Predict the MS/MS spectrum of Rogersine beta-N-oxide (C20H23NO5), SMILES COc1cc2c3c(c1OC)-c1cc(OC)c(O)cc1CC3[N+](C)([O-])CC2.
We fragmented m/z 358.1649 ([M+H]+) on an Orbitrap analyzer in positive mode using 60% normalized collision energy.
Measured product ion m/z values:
Tall, above 30% of base peak: 236.083 [C16H12O2+], 240.079 [C15H12O3+], 264.078 [C17H12O3+], 265.087 [C17H13O3+]
